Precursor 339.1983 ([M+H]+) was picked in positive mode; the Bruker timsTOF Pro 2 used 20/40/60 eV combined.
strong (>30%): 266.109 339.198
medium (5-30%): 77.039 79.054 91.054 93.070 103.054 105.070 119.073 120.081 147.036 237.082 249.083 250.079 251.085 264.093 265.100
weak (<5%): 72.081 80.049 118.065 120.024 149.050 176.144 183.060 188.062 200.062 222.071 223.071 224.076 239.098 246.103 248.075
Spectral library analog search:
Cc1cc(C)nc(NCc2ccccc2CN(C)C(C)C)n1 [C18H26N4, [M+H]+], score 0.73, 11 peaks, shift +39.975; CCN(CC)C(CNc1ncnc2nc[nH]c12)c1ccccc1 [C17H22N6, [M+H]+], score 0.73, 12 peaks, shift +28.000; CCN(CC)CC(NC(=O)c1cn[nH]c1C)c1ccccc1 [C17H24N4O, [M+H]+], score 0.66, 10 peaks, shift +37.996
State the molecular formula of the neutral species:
C20H23FN4
Structural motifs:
tertiary amine, benzene ring, pyrimidine, aryl fluoride
Give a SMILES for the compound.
CCN(CC)Cc1cccc(CNc2ncnc3ccc(F)cc23)c1
